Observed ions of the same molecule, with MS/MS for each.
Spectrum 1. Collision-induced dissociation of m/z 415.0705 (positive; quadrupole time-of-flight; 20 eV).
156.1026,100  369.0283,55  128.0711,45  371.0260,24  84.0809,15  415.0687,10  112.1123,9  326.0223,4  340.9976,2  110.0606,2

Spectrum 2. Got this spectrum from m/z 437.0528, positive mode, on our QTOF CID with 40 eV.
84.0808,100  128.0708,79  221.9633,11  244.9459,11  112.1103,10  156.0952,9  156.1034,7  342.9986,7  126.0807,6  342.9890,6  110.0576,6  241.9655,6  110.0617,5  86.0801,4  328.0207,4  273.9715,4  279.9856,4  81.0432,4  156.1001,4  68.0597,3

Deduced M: 414.0632 from 415.0705 as [M+H]+, 414.0636 from 437.0528 as [M+Na]+.
Formula: C15H18ClF3N2O4S
Fragments: from the [M+Na]+ precursor, 156.1034 C8H14NO2+, 128.0708 C6H10NO2+, 112.1103 C7H14N+, 110.0576 C4H9NNaO+, 84.0808 C5H10N+
Smiles: C1CN(C(=O)OCC)CCC1NS(=O)(=O)c1ccc(Cl)cc1C(F)(F)F
